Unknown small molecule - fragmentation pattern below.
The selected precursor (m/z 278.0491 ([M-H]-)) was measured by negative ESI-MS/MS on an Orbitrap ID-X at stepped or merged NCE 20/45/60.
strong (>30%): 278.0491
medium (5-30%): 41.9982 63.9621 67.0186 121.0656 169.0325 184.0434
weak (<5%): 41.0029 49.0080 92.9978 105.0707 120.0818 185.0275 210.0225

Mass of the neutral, [M-H]- basis: 278.0491 + 1.0073 = 279.0564 Da
Formula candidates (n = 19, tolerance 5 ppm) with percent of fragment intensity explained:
C13H13NO4S -0.5 ppm, 100%
C7H14N5O3PS +3.2 ppm, 98%
C10H14FNO5S -4.6 ppm, 100%
Equal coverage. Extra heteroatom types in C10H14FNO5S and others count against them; C13H13NO4S stands (-0.5 ppm, RDBE 8).
Main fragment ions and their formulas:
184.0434 C8H10NO2S-, loss of C5H2O2
169.0325 C8H9O2S-, loss of C5H3NO2
67.0186 C4H3O-, loss of C9H9NO3S
63.9621 O2S-, loss of C13H12NO2
49.0080 C4H-, loss of C9H11NO4S
41.9982 CNO-, loss of C12H12O3S; cyanate
Putative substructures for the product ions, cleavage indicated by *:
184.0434 *NS(=O)(=O)c1ccc(C)c(C)c1
169.0325 *S(=O)(=O)c1ccc(C)c(C)c1
67.0186 *c1ccco1
Annotation: Cc1ccc(S(=O)(=O)NC(=O)c2ccco2)cc1C, C13H13NO4S
